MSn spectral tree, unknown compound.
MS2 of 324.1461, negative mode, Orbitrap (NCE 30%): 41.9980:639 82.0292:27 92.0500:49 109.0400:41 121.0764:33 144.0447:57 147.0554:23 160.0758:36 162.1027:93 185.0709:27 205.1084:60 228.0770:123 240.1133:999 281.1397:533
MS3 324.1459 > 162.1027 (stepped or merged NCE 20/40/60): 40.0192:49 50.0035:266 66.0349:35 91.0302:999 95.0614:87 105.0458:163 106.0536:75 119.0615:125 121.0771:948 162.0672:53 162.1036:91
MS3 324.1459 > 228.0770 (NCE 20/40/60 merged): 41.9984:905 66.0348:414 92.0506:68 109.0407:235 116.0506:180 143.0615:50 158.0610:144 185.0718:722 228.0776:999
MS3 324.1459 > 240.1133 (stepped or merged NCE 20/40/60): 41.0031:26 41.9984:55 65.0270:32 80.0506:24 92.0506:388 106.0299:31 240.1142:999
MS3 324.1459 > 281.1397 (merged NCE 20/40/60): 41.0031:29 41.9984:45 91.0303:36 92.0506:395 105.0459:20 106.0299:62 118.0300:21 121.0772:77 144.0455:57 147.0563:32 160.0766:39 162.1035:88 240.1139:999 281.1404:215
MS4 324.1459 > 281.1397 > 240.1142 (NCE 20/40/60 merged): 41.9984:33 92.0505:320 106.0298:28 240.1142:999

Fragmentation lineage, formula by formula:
C17H18N5O2- -(C8H6N2O2)-> C9H12N3-
C17H18N5O2- -(C5H8N2)-> C12H10N3O2-
C17H18N5O2- -(CHNO)-> C16H17N4O- -(C2H3N)-> C14H14N3O-
{"adduct": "[M-H]-", "formula": "C17H19N5O2", "smiles": "CC1=C(C(=O)Nc2ccccc2)C(c2cn(C)nc2C)NC(=O)N1"}
